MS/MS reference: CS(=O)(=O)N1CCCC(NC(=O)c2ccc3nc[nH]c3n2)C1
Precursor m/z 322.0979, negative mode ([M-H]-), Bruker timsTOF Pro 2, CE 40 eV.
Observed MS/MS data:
strong (>30%): 118.041 [C6H4N3-] 187.063 [C9H7N4O-]
medium (5-30%): 322.099 [C13H16N5O3S-] 244.121 [C12H14N5O-] 117.033
weak (<5%): 242.105 [C12H12N5O-] 214.075 [C10H8N5O-] 174.056 93.997 [CH4NO2S-]
